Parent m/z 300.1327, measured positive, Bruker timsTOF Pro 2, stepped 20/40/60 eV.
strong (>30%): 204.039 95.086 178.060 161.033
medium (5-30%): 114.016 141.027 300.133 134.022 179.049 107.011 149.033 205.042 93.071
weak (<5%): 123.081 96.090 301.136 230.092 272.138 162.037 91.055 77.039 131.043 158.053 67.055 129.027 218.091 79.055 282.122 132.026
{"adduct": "[M+H]+", "formula": "C14H16F3N3O", "fragments": "204.039 C7H5F3N3O+; 178.060 C6H7F3N3+; 95.086 C7H11+", "rdbe": "7", "smiles": "O=C(NCc1nccc(C(F)(F)F)n1)C(C1CC1)C1CC1", "name": "2,2-dicyclopropyl-N-{[4-(trifluoromethyl)pyrimidin-2-yl]methyl}acetamide"}
